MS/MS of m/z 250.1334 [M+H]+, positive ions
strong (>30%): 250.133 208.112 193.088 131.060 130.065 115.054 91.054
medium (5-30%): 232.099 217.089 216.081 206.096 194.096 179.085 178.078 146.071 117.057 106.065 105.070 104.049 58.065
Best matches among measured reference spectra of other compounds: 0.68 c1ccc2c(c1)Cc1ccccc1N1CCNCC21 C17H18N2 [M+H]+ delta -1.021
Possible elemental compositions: C6H13F2N9 (-0.3 ppm), C8H19N5O2S (+0.7 ppm), C8H16F5N3 (-1.3 ppm), C16H15N3 (-1.9 ppm)
Which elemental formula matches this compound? C16H15N3
Formula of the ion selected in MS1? C16H16N3+
Fragment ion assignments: 193.088 C14H11N+; 131.060 C8H7N2+; 91.054 C7H7+
Can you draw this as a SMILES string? NC1=NCC2c3ccccc3Cc3ccccc3N12
Title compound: epinastine
Instrument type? Orbitrap ID-X
Which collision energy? NCE 60
